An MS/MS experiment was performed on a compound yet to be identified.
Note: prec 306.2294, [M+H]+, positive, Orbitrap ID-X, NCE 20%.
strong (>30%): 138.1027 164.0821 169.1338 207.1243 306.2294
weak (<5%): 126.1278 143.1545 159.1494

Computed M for [M+H]+: 306.2294 - 1.0073 = 305.2221
Candidates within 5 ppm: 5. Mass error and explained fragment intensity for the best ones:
C16H27N5O +1.8 ppm, 100%
C13H28FN5O2 -1.9 ppm, 18%
C16H35NS2 +3.4 ppm, 46%
C14H32N3O2P -3.6 ppm, 18%
Evidence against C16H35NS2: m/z 164.0821 is matched only by C8H10N3O+ from C16H27N5O.
Assigned: C16H27N5O; ppm error +1.8; rings + double bonds 6.
Fragments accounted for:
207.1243 C10H15N4O+, loss of C6H13N
169.1338 C9H17N2O+, loss of C7H11N3
164.0821 C8H10N3O+, loss of C8H18N2
143.1545 C8H19N2+, loss of C8H9N3O
138.1027 C7H12N3+, loss of C9H16N2O
Assigned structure Cc1nn2c(c1C(=O)NCCN1CCCC(C)C1)NCCC2; molecular formula C16H27N5O.
Isomers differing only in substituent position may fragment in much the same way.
